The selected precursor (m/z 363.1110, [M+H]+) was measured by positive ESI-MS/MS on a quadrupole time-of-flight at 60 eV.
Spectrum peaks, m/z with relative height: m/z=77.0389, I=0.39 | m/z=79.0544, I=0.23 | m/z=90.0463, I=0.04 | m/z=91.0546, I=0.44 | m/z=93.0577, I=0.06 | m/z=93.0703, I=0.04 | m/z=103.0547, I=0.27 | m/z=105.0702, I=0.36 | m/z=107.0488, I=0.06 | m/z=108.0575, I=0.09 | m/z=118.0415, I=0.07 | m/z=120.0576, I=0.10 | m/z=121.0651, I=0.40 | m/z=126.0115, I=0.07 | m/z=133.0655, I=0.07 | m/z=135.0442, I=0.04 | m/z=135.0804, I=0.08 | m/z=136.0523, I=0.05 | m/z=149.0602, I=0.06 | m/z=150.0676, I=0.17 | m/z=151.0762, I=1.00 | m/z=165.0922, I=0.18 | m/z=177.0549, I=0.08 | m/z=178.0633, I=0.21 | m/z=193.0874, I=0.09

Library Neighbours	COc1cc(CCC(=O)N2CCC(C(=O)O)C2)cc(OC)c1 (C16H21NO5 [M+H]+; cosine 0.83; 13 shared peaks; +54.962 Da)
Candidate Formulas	C10H21Cl2FN6O3 (+0.3 ppm), C18H19ClN2O4 (+1.1 ppm), C13H19ClF4N2O3 (+4.7 ppm), C10H24Cl2N6O2S (-5.9 ppm), C11H15F5N4O4 (+6.6 ppm); 116 CHNOPSFCl formulas within 10 ppm
Formula	C18H19ClN2O4
Diagnostic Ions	91.0546 = benzyl/tropylium, 77.0389 = phenyl
Rdbe	10
Groups	amide; methoxy; benzene ring; aryl chloride
Smiles	COc1cc(CCC(=O)Nc2ccc(Cl)c(C(N)=O)c2)cc(OC)c1
